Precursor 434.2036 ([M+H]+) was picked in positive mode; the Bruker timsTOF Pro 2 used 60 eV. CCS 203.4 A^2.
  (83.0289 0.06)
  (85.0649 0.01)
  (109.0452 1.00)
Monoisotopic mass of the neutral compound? 433.1948. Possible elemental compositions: C21H28FN5O2S (+3.6 ppm), C25H33Cl2NO (+5.5 ppm), C14H31ClF2N7O2P (+6.9 ppm); 129 CHNOPSFCl formulas within 10 ppm. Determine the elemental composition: C21H28FN5O2S. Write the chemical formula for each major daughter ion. 109.0452 C7H6F+. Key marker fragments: 109.0452 = fluorobenzyl. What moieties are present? amide; thioether; benzene ring; aryl fluoride. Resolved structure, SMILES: O=C(CSc1nnnn1CC1CCCO1)N(Cc1ccc(F)cc1)C1CCCCC1.
